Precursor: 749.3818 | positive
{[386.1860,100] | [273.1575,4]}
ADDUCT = [2M+Na]+
FORMULA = C19H26FN3O3
PRECURSOR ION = C38H52F2N6NaO6+
FRAGMENTS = 273.1575 C14H22N2NaO2+
SMILES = O=C(CC1CCCC1)NCC(=O)N1CCCC(Oc2ncccc2F)C1
INSTRUMENT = Bruker timsTOF Pro 2
COLLISION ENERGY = 20/40/60 eV combined
CCS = 277.3
